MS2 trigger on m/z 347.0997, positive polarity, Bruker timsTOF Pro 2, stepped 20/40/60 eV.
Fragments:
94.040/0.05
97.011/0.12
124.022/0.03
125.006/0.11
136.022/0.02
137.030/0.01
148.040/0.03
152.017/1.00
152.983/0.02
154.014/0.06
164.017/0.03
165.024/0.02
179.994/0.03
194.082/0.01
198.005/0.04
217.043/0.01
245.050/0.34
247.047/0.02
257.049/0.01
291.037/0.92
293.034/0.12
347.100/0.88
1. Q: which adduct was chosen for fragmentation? [M+H]+
2. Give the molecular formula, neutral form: C16H18N4OS2
3. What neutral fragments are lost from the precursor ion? C4H8 (butene) to 291.037
4. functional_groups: thioether, thiophene, pyrazole, pyrimidine
5. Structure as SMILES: CC(C)(C)n1cc(-c2nc3sc4c(c3c(=O)[nH]2)CCSC4)cn1
6. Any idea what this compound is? 5-(1-tert-butyl-1H-pyrazol-4-yl)-8,11-dithia-4,6-diazatricyclo[7.4.0.0,2,7]trideca-1(9),2(7),5-trien-3-one
